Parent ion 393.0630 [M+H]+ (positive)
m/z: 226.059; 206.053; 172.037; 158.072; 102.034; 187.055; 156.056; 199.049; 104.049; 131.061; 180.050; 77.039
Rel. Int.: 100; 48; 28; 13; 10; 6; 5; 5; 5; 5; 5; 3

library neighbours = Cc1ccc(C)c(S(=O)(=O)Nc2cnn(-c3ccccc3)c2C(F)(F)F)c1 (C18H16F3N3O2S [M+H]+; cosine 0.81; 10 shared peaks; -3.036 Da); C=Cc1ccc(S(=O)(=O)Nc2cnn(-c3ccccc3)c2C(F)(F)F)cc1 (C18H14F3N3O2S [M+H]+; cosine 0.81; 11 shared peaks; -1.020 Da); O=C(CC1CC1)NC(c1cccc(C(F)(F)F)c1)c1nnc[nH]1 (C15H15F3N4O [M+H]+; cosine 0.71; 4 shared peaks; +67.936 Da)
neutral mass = 392.0555
formula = C17H11F3N4O2S
smiles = c1cccc(-n2ncc(NS(=O)(=O)c3cccc(C#N)c3)c2C(F)(F)F)c1
instrument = Bruker timsTOF Pro 2
collision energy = 40 eV
ccs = 180.8
